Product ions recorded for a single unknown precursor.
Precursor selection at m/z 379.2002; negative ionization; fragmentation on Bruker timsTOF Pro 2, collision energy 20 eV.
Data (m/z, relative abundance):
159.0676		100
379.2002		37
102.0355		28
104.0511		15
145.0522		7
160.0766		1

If [M-H]- is correct, the neutral compound is 379.2002 + 1.0073 = 380.2075 Da.
53 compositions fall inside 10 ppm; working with C19H24N8O (+0.4 ppm; RDBE 12).
Assigned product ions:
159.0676 C8H7N4-, loss of C11H16N4O
145.0522 C7H5N4-, loss of C12H18N4O
Fragment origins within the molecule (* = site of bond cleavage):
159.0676 *Cn1nnc(-c2ccccc2)n1
145.0522 *n1nnc(-c2ccccc2)n1
Correct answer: Cc1cc(N2CCCC(NC(=O)Cn3nnc(-c4ccccc4)n3)C2)n(C)n1 with formula C19H24N8O
